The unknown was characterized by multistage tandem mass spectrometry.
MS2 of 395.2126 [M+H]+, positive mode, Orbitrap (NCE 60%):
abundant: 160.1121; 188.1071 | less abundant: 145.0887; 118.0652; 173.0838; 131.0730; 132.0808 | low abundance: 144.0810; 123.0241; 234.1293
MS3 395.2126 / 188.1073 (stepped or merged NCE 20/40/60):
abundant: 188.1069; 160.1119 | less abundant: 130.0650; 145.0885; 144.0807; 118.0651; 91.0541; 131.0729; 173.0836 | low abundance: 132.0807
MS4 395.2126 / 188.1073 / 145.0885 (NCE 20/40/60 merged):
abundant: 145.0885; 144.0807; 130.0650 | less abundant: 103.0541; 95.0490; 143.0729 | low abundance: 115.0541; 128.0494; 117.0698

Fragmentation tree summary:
C24H28FN2O2+, minus C12H14FNO gives C12H14NO+, minus C2H3O gives C10H11N+
- Which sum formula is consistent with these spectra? C24H27FN2O2
- What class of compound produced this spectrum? Organic oxygen compounds > Organooxygen compounds > Carbonyl compounds
- Structure, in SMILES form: CC1(C)C(=O)N(CCN2CCC(C(=O)c3ccc(F)cc3)CC2)c2ccccc21
